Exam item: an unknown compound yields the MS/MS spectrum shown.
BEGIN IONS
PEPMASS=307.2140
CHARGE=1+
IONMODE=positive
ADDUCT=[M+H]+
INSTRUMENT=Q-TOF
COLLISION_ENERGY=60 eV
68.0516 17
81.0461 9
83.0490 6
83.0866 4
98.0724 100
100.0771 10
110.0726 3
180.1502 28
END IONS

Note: [M+H]+ assumed; M = 307.2140 - 1.0073 = 306.2067 Da.
Within 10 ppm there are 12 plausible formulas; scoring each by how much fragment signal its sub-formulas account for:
C13H27FN4O3 0.0 ppm, 90%
C14H31N2O3P -1.7 ppm, 90%
C16H26N4O2 +3.7 ppm, 90%
Fragment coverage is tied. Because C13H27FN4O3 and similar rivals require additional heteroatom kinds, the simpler C16H26N4O2 is chosen (+3.7 ppm; RDBE 6).
Annotated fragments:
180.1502 C10H18N3+, loss of C6H9NO2
100.0771 C5H10NO+, loss of C11H17N3O
98.0724 C4H8N3+, loss of C12H19NO2
83.0866 C6H11+, loss of C10H16N4O2
83.0490 C5H7O+, loss of C11H20N4O
81.0461 C4H5N2+, loss of C12H22N2O2
The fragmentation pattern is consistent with COC1CNC(C(=O)Nc2cc(C3CCCCC3)nn2C)C1, formula C16H26N4O2.
Stereo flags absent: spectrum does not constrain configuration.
